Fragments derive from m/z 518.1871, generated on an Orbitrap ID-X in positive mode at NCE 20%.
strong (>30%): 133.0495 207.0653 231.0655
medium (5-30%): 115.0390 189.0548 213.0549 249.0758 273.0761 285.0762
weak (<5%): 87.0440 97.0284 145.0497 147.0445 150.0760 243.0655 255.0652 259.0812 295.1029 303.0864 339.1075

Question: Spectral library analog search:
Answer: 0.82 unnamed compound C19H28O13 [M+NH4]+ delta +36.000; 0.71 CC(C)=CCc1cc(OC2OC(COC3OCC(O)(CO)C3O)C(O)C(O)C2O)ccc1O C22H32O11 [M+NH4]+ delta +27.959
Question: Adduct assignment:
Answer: [M+NH4]+
Question: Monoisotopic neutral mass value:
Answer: 500.1530
Question: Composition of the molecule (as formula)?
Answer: C22H28O13
Question: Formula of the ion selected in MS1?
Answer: C22H32NO13+
Question: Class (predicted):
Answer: Organic oxygen compounds > Organooxygen compounds > Carbohydrates and carbohydrate conjugates
Question: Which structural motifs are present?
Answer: carboxylic acid; alcohol; glycoside; benzene ring; furan
Question: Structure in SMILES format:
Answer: O=C(O)CCc1cc2ccoc2cc1OC1OC(COC2OCC(O)(CO)C2O)C(O)C(O)C1O
